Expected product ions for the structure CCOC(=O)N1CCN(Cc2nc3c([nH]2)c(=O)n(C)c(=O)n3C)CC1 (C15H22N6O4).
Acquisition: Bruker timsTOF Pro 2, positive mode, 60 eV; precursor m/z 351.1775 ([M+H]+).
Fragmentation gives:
BEGIN PEAKS
[81.045,58.1%] <C4H5N2+>
[87.092,36.6%] <C4H11N2+>
[107.024,21.3%] <C5H3N2O+>
[108.056,84.0%]
[113.071,17.7%] <C5H9N2O+>
[136.051,100.0%]
[148.075,31.2%]
[193.073,59.7%] <C8H9N4O2+>
END PEAKS
Collision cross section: 189.4
